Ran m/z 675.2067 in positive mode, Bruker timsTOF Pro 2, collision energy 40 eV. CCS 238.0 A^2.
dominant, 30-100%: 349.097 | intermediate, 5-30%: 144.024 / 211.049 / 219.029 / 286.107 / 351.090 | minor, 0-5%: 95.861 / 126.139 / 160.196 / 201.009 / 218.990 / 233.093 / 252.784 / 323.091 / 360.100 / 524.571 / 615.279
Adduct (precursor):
[2M+Na]+
Chemical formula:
C18H18N2O2S
Structure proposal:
O=S(=O)(Cc1cccc(C#N)c1)NC1CC(C)c2ccccc21
